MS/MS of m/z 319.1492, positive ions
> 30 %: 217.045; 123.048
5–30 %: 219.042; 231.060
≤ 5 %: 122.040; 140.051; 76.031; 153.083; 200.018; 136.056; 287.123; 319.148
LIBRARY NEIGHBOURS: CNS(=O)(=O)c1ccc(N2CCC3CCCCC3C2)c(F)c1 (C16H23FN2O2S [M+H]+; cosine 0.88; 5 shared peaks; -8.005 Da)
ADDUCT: [M+H]+
CANDIDATE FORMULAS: C14H23FN2O3S (+1.8 ppm), C11H21F3N2O5 (+5.2 ppm), C8H24Cl2N8O (-9.7 ppm); 44 CHNOPSFCl formulas within 10 ppm
FORMULA: C14H23FN2O3S
FRAGMENTS: 231.060 C9H12FN2O2S+; 217.045 C8H10FN2O2S+; 122.040 C7H5FN+; 76.031 C6H4+
SMILES: CNS(=O)(=O)c1ccc(NCC(OC)C(C)(C)C)c(F)c1
INSTRUMENT: Bruker timsTOF Pro 2
COLLISION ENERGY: stepped 20/40/60 eV
CCS: 178.2
